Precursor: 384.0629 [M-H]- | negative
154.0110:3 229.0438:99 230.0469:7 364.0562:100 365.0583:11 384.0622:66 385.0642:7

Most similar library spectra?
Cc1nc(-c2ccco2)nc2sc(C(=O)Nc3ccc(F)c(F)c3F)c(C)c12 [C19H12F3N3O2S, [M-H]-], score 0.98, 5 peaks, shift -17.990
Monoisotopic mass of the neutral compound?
385.0697
Formulas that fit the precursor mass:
C10H16FN5O8S (-0.5 ppm), C19H13F2N3O2S (+1.4 ppm), C9H8F5N9O3 (+8.2 ppm); 182 CHNOPSFCl formulas within 10 ppm
So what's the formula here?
C19H13F2N3O2S
Label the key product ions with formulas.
364.0562 C19H11FN3O2S-; 229.0438 C12H9N2OS-
What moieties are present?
amide, benzene ring, furan, thiophene, pyrimidine, aryl fluoride
SMILES:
Cc1nc(-c2ccco2)nc2sc(C(=O)Nc3ccc(F)cc3F)c(C)c12
Instrument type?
Bruker timsTOF Pro 2
CE:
20 eV
CCS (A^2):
189.6
